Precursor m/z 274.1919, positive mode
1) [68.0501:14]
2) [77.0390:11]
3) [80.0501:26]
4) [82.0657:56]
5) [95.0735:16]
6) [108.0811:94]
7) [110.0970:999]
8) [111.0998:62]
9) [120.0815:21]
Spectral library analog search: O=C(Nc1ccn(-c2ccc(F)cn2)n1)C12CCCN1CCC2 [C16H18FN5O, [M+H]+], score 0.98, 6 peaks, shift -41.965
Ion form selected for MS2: [M+H]+
What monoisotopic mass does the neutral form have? 273.1841
Q: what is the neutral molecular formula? C16H23N3O
Write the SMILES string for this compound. Cc1cccnc1CCNC(=O)C12CCCN1CCC2
Instrument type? Bruker timsTOF Pro 2
CE: 60 eV
Collision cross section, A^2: 167.0
